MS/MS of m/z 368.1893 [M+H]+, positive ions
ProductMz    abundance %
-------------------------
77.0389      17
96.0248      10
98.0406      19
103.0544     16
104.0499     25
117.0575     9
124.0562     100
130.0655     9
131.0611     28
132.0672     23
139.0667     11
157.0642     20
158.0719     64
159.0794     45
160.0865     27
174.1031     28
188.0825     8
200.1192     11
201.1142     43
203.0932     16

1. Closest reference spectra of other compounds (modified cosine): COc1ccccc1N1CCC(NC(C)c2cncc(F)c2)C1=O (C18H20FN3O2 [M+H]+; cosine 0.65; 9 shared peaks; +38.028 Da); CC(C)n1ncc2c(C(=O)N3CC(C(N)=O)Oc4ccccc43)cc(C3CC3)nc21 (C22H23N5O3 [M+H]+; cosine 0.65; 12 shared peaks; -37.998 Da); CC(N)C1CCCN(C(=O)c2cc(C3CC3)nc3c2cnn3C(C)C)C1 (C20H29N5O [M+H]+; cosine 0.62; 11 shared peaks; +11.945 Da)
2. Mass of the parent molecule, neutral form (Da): 367.1808
3. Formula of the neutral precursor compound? C20H22FN5O
4. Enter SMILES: C1(c2cc(C(=O)NC(C)c3ncccc3F)c3cnn(C(C)C)c3n2)CC1
5. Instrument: Bruker timsTOF Pro 2
6. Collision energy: 60 eV
7. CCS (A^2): 196.6
